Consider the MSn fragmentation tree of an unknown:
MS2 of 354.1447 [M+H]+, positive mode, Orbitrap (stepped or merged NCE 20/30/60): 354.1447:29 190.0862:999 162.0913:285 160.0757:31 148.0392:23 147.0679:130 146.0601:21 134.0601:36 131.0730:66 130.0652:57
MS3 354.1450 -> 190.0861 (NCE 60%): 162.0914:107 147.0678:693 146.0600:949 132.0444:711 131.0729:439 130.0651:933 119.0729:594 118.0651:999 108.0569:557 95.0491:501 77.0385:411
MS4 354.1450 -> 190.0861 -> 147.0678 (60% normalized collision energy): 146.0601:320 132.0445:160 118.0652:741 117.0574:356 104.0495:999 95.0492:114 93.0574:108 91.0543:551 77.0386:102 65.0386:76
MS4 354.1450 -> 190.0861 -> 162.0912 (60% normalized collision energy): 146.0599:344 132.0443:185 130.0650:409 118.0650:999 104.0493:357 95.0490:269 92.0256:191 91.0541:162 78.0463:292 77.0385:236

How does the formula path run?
C19H20N3O4+ -(C8H8N2O2)-> C11H12NO2+ -(C2H3O)-> C9H9NO+
C19H20N3O4+ -(C8H8N2O2)-> C11H12NO2+ -(CO)-> C10H12NO+
1. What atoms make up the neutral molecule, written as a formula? C19H19N3O4
2. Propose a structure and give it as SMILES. O(C)c1cccc(N2CC(NC(=O)c3cccc(C(N)=O)c3)CC2=O)c1
